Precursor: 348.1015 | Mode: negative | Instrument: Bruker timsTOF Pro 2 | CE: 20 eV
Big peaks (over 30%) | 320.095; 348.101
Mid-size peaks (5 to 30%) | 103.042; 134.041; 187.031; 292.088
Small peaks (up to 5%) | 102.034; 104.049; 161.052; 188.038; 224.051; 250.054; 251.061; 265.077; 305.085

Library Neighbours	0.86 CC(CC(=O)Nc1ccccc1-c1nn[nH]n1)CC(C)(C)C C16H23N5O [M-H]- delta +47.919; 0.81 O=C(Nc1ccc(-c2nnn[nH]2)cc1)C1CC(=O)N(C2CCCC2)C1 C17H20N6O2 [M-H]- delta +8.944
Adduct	[M-H]-
Candidate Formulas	C17H12FN7O (+0.1 ppm), C24H15NO2 (-4.3 ppm), C21H16FNO3 (-7.6 ppm), C10H21F2N3O6S (-9.0 ppm), C8H24ClN7O2S2 (-9.6 ppm); 86 CHNOPSFCl formulas within 10 ppm
Formula	C17H12FN7O
Precursor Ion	C17H11FN7O-
Smiles	O=C(Nc1ccc(-c2nnn[nH]2)cc1)c1cc(F)ccc1-n1cccn1
Name	5-fluoro-2-(1H-pyrazol-1-yl)-N-[4-(1H-1,2,3,4-tetrazol-5-yl)phenyl]benzamide
